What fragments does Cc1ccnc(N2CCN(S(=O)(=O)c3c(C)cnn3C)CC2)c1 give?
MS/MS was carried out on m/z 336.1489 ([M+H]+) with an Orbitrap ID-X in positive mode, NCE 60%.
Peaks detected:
above 30% of base peak | 109.076, 121.076
5-30% | 108.068, 110.060, 133.076, 135.091, 147.091
below 5% | 81.057, 93.057, 94.065, 122.083
